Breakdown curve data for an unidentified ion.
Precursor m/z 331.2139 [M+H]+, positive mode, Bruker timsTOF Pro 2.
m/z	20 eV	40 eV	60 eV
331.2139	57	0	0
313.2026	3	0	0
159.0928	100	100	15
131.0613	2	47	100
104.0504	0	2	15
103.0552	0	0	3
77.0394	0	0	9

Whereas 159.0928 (C10H11N2+) is the most intense fragment under gentle conditions, 131.0613 (C8H7N2+) prevails under harsh ones.
{"formula": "C18H26N4O2", "smiles": "C1CN(Cc2nn(CC)c3ccccc23)CC(O)(CC(=O)NC)C1"}
